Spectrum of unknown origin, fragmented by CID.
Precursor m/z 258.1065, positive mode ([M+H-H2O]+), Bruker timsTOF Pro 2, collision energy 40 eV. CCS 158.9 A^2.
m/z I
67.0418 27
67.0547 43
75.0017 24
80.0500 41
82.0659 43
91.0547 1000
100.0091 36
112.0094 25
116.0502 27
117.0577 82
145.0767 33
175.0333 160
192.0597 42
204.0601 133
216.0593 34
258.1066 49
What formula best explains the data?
C14H17N3OS
Give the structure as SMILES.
OC(CNc1nnc(Cc2ccccc2)s1)C1CC1
